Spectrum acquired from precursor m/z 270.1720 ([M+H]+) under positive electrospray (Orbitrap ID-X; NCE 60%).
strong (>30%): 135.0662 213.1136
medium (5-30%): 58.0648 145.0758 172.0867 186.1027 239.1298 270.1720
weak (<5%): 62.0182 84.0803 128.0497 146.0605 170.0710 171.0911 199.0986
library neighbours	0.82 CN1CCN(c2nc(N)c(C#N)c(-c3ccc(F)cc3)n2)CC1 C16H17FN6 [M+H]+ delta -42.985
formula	C15H19N5
fragments	239.1298 C14H15N4+, 213.1136 C12H13N4+, 199.0986 C11H11N4+, 172.0867 C10H10N3+, 170.0710 C10H8N3+, 135.0662 C6H7N4+, 84.0803 C5H10N+, 58.0648 C3H8N+
groups	tertiary amine; benzene ring; piperazine; pyrimidine
smiles	CN1CCN(c2cc(-c3ccccc3)nc(N)n2)CC1
